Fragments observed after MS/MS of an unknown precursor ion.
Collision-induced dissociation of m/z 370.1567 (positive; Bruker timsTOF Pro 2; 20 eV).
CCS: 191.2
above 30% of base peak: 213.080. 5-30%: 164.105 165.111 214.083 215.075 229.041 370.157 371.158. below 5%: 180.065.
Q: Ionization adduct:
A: [M+Na]+
Q: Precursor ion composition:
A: C18H25N3NaO2S+
Q: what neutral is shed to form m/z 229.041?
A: C8H15NO
Q: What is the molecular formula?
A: C18H25N3O2S
Q: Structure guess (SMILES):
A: CCC(C)(C)NC(=O)C(C)S(=O)Cc1ccc(-n2cccn2)cc1
